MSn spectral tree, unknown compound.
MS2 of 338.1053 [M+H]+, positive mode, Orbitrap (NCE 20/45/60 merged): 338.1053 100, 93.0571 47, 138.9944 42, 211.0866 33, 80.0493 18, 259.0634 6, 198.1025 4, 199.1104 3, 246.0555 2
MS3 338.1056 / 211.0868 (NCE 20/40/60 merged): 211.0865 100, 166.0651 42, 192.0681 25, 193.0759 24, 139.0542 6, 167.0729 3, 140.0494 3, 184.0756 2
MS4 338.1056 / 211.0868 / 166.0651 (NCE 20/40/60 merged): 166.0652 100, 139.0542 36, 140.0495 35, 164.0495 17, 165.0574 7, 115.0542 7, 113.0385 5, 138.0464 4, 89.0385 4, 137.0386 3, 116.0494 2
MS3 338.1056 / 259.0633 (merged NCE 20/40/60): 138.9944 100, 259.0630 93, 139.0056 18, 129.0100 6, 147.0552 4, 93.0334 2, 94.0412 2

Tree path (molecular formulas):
C19H17ClN3O+, minus C6H6ClN gives C13H11N2O+, minus CH3NO gives C12H8N+
C19H17ClN3O+, minus C5H5N gives C14H12ClN2O+
formula	C19H16ClN3O
smiles	O=C(Nc1cccc(NCc2ccncc2)c1)c1ccccc1Cl
